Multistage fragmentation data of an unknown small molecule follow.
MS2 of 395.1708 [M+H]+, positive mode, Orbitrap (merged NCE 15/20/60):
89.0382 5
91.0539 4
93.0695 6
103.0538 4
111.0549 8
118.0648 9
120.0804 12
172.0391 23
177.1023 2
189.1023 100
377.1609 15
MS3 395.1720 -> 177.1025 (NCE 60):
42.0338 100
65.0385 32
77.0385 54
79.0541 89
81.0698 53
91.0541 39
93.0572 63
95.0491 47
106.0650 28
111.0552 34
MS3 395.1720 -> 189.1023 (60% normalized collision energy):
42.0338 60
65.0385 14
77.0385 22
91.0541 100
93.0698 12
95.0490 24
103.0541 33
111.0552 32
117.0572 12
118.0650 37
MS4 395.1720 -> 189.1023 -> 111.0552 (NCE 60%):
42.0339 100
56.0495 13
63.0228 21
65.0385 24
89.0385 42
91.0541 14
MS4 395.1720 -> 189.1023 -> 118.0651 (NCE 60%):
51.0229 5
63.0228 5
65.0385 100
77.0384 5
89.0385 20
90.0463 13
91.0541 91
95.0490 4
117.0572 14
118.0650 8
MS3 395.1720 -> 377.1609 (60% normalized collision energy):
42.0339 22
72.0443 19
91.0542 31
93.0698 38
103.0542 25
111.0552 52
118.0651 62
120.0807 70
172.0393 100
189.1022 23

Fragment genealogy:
C21H23N4O4+ -(C11H10N2O3)-> C10H13N2O+
C21H23N4O4+ -(C10H10N2O3)-> C11H13N2O+ -(C6H6)-> C5H7N2O+
C21H23N4O4+ -(C10H10N2O3)-> C11H13N2O+ -(C3H5NO)-> C8H8N+
C21H23N4O4+ -(H2O)-> C21H21N4O3+
formula	C21H22N4O4
smiles	Cn1cc2c(n1)C(O)CC1(CCN(C(=O)c3ccc(-c4cnco4)cc3)CC1)O2
name	2'-methyl-1-[4-(1,3-oxazol-5-yl)benzoyl]-6',7'-dihydro-2'H-spiro[piperidine-4,5'-pyrano[3,2-c]pyrazol]-7'-ol
